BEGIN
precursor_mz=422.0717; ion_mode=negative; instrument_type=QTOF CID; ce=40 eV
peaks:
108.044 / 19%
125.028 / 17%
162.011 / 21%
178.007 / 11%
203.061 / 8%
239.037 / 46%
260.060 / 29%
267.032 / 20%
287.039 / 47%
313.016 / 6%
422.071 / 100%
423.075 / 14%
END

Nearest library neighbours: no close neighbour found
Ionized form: [M-H]-
Formula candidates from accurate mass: C22H15ClFN3O3 (+0.9 ppm), C15H11F6N5O3 (+5.6 ppm), C13H27Cl2N3O4S2 (-7.2 ppm), C16H14FN5O8 (-8.7 ppm); 248 CHNOPSFCl formulas within 10 ppm
Best-fit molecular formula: C22H15ClFN3O3
Substructures: amide, benzene ring, pyridine, aryl fluoride, aryl chloride
Can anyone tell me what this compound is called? N-{4-[(7-chloroquinolin-4-yl)oxy]-3-fluorophenyl}-6-methyl-2-oxo-1,2-dihydropyridine-3-carboxamide
Which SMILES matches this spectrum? Cc1ccc(C(=O)Nc2ccc(Oc3ccnc4cc(Cl)ccc34)c(F)c2)c(=O)[nH]1
